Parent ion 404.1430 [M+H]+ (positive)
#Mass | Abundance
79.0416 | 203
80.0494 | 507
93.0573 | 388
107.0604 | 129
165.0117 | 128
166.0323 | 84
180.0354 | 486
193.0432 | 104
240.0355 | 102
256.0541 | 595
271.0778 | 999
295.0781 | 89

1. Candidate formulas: C14H23FN7O2PS (+0.4 ppm), C23H21N3O2S (+0.7 ppm), C14H30ClN3O4S2 (-2.2 ppm); 78 CHNOPSFCl formulas within 5 ppm
2. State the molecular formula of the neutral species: C23H21N3O2S
3. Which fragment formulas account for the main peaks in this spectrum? 256.0541 C13H10N3OS+; 180.0354 C8H8N2OS+; 93.0573 C6H7N+; 80.0494 C5H6N+; 79.0416 C5H5N+
4. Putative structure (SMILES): COc1ccc2nc(N(Cc3ccncc3)C(=O)CCc3ccccc3)sc2c1
5. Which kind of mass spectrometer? Orbitrap ID-X
6. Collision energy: NCE 60%
